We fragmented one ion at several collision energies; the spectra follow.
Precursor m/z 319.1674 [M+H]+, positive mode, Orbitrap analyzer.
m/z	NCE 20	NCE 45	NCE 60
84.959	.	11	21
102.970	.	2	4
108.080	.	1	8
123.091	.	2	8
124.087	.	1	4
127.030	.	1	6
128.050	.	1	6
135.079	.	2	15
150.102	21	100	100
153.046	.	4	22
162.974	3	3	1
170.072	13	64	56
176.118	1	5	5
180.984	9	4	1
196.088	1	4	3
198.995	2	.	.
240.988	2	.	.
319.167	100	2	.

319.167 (C15H20FN6O+) dominates at low energy and 150.102 (C8H12N3+) at high energy.
Q: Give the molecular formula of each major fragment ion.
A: 170.072 C7H9FN3O+, 153.046 C7H6FN2O+, 150.102 C8H12N3+
Q: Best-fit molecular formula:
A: C15H19FN6O
Q: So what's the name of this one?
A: 2-[4-(5-ethylpyrimidin-2-yl)piperazin-1-yl]-5-fluoro-6-methyl-3,4-dihydropyrimidin-4-one
Q: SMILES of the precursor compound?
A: CCc1cnc(N2CCN(c3nc(C)c(F)c(=O)[nH]3)CC2)nc1
